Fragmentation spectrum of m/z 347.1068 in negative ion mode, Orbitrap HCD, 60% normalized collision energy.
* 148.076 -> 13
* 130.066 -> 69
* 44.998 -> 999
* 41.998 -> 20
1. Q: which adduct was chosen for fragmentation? [M+HCOO]-
2. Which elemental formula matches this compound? C16H18N2O2S
3. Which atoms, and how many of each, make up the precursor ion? C17H19N2O4S-
4. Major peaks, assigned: 130.066 C9H8N-
5. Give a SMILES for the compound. Cc1ccc(CNC(=O)NC2c3ccccc3CC2O)s1
